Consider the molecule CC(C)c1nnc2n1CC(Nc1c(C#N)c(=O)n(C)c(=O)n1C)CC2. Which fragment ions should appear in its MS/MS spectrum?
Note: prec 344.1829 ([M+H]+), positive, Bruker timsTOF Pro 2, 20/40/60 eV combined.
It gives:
107.025	3	C5H3N2O+
122.072	3	C6H8N3+
136.088	2	C7H10N3+
137.096	5
148.088	3	C8H10N3+
149.093	3
150.104	7	C8H12N3+
162.067	2	C8H8N3O+
164.119	24	C9H14N3+
219.089	4	C10H11N4O2+
287.163	6	C14H19N6O+
344.185	100	C16H22N7O2+
Collision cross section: 182.9
